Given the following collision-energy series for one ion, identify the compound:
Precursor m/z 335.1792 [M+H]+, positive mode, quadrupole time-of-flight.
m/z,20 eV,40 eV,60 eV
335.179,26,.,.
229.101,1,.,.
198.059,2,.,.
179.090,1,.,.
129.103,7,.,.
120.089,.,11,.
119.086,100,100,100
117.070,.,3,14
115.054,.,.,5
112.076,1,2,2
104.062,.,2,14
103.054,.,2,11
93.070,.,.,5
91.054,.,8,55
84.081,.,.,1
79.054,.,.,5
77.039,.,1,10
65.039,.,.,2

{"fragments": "119.086 C9H11+; 117.070 C9H9+; 104.062 C8H8+; 103.054 C8H7+; 91.054 C7H7+; 77.039 C6H5+", "formula": "C18H26N2O2S", "smiles": "Cc1ccc(C)c(CSC(C)C(=O)N2CCC(C(N)=O)CC2)c1"}
